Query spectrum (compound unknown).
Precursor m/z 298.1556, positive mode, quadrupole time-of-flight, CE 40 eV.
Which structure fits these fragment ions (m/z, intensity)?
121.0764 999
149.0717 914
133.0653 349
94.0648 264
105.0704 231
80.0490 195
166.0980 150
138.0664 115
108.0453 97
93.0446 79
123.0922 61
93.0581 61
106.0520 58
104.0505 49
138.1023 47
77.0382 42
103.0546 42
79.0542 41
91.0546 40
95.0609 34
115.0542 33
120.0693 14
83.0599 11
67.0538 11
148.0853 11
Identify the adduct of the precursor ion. [M+H]+
Deduce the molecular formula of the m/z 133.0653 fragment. C9H9O+
Neutral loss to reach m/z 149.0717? C9H11NO
Which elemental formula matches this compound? C17H19N3O2
Groups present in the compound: amide, alcohol, benzene ring, pyrazole
Report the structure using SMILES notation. Cn1cc(C(=O)NC2c3ccccc3CC2O)c(C2CC2)n1
